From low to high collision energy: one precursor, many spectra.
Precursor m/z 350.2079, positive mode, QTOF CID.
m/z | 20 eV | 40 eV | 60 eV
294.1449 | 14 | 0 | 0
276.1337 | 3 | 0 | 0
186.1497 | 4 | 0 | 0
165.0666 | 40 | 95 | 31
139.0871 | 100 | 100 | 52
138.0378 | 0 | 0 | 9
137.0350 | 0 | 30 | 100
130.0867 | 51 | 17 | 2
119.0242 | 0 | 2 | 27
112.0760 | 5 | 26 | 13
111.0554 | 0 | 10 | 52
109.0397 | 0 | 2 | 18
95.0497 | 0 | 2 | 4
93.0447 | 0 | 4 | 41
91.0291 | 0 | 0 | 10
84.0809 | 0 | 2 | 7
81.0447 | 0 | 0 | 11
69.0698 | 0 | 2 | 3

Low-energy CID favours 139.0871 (C7H11N2O+), whereas high-energy CID favours 137.0350 (C6H5N2O2+).
adduct: [M+H]+
fragments: 294.1449 C14H20N3O4+; 165.0666 C8H9N2O2+; 139.0871 C7H11N2O+; 137.0350 C6H5N2O2+; 130.0867 C6H12NO2+; 119.0242 C6H3N2O+; 112.0760 C6H10NO+; 111.0554 C5H7N2O+
formula: C18H27N3O4
smiles: CCn1cccc(NC(=O)NC2CCCC2C(=O)OC(C)(C)C)c1=O
